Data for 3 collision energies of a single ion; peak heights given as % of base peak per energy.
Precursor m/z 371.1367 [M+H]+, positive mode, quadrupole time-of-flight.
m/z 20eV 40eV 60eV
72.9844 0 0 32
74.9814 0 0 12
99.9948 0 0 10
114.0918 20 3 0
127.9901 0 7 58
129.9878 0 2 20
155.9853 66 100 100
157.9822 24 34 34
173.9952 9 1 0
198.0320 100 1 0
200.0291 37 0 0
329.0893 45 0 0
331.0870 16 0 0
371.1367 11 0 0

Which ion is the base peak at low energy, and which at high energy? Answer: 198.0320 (C9H9ClNO2+) and 155.9853 (C6H3ClNO2+), respectively.
What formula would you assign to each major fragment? 329.0893 C14H18ClN2O5+; 198.0320 C9H9ClNO2+; 155.9853 C6H3ClNO2+; 127.9901 C5H3ClNO+; 114.0918 C6H12NO+; 99.9948 C4H3ClN+. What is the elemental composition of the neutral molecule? C17H23ClN2O5. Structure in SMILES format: CC(C)Oc1ncc(C(=O)N(CCC(=O)O)C2CCOCC2)cc1Cl.
